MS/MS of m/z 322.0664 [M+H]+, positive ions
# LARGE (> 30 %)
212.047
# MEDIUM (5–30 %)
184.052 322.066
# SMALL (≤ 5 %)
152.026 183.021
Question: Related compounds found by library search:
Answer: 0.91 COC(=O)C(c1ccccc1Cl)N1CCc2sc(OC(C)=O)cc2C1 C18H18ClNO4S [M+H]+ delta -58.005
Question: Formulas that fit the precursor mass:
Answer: C16H16ClNO2S (+0.3 ppm), C9H7F4N7O2 (-1.9 ppm), C14H12FN3O3S (+2.4 ppm), C13H17ClFNO3S (-3.3 ppm), C8H14F3N3O5S (-4.7 ppm); 36 CHNOPSFCl formulas within 5 ppm
Question: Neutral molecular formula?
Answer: C16H16ClNO2S
Question: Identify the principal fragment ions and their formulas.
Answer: 212.047 C10H11ClNO2+; 184.052 C9H11ClNO+
Question: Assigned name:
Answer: clopidogrel
Question: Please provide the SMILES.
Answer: COC(=O)C(c1ccccc1Cl)N1CCc2sccc2C1
Question: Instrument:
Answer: Orbitrap ID-X
Question: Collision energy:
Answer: NCE 20%
